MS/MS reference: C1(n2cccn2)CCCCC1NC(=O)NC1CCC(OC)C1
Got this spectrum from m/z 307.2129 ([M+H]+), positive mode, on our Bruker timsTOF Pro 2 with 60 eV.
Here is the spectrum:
67.0552,6 / 69.0456,18 / 77.0395,13 / 79.0551,57 / 80.0498,5 / 81.0707,100 / 84.0814,4 / 98.0970,33 / 149.1081,2
